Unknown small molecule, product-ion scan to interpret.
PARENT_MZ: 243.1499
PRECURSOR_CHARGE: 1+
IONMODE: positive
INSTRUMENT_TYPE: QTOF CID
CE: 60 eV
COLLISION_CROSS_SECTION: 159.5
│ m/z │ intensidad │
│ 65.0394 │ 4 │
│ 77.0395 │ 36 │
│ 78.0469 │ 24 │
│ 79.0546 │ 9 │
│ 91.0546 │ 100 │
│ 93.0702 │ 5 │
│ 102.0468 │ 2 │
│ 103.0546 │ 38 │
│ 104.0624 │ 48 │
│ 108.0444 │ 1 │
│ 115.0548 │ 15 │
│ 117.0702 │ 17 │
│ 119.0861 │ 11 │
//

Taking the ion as [M+H]+, the neutral mass is 243.1499 - 1.0073 = 242.1426 Da.
Tolerance 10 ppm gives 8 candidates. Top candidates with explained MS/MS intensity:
C12H19FN2O2 -1.8 ppm, 64%
C15H18N2O +2.9 ppm, 87%
C13H23O2P -3.9 ppm, 63%
C8H15FN8 +9.3 ppm, 87%
No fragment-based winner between C15H18N2O and C8H15FN8; C15H18N2O is assigned (+2.9 ppm, RDBE 8).
My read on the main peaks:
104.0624 C8H8+, loss of C7H11N2O
103.0546 C8H7+, loss of C7H12N2O
91.0546 C7H7+, loss of C8H12N2O; benzyl/tropylium
78.0469 C6H6+, loss of C9H13N2O
77.0395 C6H5+, loss of C9H14N2O; phenyl
Record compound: (6-{[(4-ethylphenyl)methyl]amino}pyridin-3-yl)methanol [C15H18N2O] CCc1ccc(CNc2ccc(CO)cn2)cc1
